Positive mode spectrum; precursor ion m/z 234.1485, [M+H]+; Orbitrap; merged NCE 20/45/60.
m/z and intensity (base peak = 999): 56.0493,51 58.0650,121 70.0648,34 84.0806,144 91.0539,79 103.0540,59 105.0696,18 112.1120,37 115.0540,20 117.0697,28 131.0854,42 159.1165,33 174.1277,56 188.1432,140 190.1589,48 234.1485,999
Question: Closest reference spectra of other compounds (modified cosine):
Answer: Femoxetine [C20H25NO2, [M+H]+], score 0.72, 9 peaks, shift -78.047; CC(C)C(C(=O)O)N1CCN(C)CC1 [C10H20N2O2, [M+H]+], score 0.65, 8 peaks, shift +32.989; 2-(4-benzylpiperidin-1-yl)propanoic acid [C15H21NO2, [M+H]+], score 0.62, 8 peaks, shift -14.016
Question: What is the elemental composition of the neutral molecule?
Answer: C14H19NO2
Question: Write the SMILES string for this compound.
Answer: CCN1CCC(C(=O)O)(c2ccccc2)CC1
